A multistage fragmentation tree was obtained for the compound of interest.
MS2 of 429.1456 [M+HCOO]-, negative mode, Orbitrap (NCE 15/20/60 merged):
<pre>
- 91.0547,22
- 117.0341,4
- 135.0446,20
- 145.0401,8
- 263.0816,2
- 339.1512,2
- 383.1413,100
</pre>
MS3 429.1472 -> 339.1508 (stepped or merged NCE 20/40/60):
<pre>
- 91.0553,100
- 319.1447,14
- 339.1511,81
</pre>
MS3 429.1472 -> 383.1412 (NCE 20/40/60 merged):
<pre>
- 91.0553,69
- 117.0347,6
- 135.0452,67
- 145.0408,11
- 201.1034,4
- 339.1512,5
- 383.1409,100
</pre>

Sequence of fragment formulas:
C22H22FN2O6- -(C2H2O4)-> C20H20FN2O2-
C22H22FN2O6- -(CH2O2)-> C21H20FN2O4-
Provide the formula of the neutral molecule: C21H21FN2O4. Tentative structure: O=C(Cc1cccc(C(=O)O)c1)NC1CCN(C(=O)c2ccccc2F)CC1.
